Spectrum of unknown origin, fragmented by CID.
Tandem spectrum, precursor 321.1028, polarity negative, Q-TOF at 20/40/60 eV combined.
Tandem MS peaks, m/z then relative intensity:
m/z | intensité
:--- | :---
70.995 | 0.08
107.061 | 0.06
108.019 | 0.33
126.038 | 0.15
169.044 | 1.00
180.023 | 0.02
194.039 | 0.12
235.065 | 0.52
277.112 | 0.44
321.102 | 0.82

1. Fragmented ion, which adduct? [M-H]-
2. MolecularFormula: C14H18N4O3S
3. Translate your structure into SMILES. CCc1nc(C)c(C(=O)Nc2ccn(C(C)(C)C(=O)O)n2)s1
